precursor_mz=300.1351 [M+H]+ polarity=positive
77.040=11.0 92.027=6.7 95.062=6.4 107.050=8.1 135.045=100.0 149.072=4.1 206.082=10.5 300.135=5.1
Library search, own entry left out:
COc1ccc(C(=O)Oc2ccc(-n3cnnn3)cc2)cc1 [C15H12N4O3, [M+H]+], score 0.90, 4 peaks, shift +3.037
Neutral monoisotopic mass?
299.1270
Formula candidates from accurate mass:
C8H19ClFN7O2 (+1.8 ppm), C16H17N3O3 (+2.8 ppm), C12H23ClFNO4 (-7.2 ppm), C13H21N3O3S (-8.5 ppm), C16H20ClF2N (+8.7 ppm); 30 CHNOPSFCl formulas within 10 ppm
Determine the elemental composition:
C16H17N3O3
Formula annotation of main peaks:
206.082 C11H12NO3+; 135.045 C8H7O2+; 77.040 C6H5+
Key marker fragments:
135.045 = methylenedioxybenzyl or methoxybenzoyl; 77.040 = phenyl
What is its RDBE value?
10
Which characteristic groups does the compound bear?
amide, methoxy, benzene ring, pyridine
Output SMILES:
C(=O)(NCCC(=O)Nc1cccnc1)c1ccc(OC)cc1
Instrument:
Bruker timsTOF Pro 2
Collision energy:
stepped 20/40/60 eV
Collision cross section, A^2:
177.3
